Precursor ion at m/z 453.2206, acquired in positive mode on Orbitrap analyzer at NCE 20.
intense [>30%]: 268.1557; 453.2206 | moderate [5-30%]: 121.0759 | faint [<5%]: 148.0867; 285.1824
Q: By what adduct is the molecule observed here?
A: [M+H]+
Q: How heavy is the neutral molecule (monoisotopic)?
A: 452.2136
Q: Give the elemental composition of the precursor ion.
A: C24H27F2N6O+
Q: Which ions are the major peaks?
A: 285.1824 C15H21N6+, 268.1557 C15H18N5+, 121.0759 C7H9N2+
Q: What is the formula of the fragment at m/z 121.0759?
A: C7H9N2+
Q: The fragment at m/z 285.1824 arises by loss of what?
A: C9H6F2O
Q: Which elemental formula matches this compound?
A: C24H26F2N6O
Q: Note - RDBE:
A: 14
Q: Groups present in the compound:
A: amide; benzene ring; pyridine; piperazine; aryl fluoride
Q: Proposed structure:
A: CC(NC(=O)CCc1ccc(F)c(F)c1)c1cncc(N2CCN(c3ccccn3)CC2)n1
